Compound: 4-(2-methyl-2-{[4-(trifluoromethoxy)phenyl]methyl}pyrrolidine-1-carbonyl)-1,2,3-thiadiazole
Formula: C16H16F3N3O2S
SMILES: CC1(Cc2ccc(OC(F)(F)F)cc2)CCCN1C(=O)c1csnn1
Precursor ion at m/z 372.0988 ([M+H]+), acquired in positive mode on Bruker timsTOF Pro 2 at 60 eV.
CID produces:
68.995 ... 11% (CF3+), 77.039 ... 4%, 83.030 ... 4%, 84.975 ... 7%, 103.055 ... 12% (C8H7+), 109.045 ... 39%, 112.981 ... 5% (C3HN2OS+), 115.055 ... 13% (C9H7+), 127.055 ... 5% (C10H7+), 128.062 ... 3%, 129.070 ... 3% (C10H9+), 175.037 ... 100% (C8H6F3O+)
